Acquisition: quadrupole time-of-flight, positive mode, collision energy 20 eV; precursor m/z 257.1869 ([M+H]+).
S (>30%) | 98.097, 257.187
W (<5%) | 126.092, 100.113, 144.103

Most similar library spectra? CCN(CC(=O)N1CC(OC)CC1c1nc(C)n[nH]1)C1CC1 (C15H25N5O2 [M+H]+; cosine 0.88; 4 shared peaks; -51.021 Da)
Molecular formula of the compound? C13H24N2O3
Which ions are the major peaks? 98.097 C6H12N+
Note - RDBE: 3
Resolved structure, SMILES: CCN(CC(=O)N1CC(OC)CC1CO)C1CC1
